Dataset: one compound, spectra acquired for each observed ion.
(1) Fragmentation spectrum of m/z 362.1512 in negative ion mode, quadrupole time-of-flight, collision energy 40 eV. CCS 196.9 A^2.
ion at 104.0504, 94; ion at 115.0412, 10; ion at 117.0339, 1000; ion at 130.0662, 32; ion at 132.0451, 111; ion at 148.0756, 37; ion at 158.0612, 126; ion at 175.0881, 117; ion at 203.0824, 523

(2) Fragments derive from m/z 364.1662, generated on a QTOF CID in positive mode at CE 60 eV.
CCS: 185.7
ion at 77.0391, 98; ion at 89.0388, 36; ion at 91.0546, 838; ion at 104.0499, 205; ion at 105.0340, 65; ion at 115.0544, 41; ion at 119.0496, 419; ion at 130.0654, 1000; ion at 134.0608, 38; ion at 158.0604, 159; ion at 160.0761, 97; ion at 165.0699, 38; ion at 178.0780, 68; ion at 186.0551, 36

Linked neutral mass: 363.1585 from 362.1512 as [M-H]-, 363.1589 from 364.1662 as [M+H]+
- What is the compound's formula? C21H21N3O3
- Fragment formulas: from the [M-H]- precursor, 203.0824 C11H11N2O2-; 175.0881 C10H11N2O-; 158.0612 C10H8NO-; 132.0451 C8H6NO-; 117.0339 C8H5O-
- Annotation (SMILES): c1(C(=O)NCc2cccc(C(=O)NCC)c2)oc(-c2ccccc2)nc1C
